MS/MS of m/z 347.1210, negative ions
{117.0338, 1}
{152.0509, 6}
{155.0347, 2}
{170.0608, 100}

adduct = [M-H]-
neutral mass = 348.1285
formula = C18H18F2N2O3
fragments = 170.0608 C11H8NO-, 152.0509 C11H6N-
smiles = C1CC(NC(=O)c2noc3c2CCc2ccccc2-3)C(O)C(F)(F)C1
instrument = Bruker timsTOF Pro 2
collision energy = stepped 20/40/60 eV
ccs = 200.8
